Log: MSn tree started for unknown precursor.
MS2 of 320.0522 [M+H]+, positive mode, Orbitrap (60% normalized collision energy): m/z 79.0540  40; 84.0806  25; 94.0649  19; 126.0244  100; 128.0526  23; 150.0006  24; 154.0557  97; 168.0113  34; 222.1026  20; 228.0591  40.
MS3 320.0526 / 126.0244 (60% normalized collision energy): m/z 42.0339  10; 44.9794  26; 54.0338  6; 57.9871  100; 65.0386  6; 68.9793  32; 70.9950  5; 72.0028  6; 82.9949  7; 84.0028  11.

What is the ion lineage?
C14H14N3O2S2+, minus C9H8NO2S gives C5H6N2S+
{"formula": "C14H13N3O2S2", "smiles": "c12sc(NC3=NS(=O)(=O)c4ccccc43)nc1CCCC2"}
